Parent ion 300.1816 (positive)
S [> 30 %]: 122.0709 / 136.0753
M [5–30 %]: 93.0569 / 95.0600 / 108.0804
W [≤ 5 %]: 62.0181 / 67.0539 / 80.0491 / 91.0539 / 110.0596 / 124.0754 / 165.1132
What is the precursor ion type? [M+H]+. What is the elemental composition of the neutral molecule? C16H21N5O. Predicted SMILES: Cc1cc(C)c(CNc2ncnc3c2CN(C)CC3)c(=O)[nH]1. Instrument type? Orbitrap ID-X. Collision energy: 60% (normalized).
